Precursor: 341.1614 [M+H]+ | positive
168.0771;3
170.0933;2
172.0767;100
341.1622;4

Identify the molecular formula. C18H20N4O3
Calculated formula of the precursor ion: C18H21N4O3+
Can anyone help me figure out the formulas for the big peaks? 172.0767 C11H10NO+
Top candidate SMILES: Cc1cc(C)c2cc(C(=O)N3CCOC(c4nnc(C)o4)C3)[nH]c2c1
What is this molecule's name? 4,6-dimethyl-2-[2-(5-methyl-1,3,4-oxadiazol-2-yl)morpholine-4-carbonyl]-1H-indole
Instrument: Bruker timsTOF Pro 2
Energy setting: 20 eV
CCS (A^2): 183.8
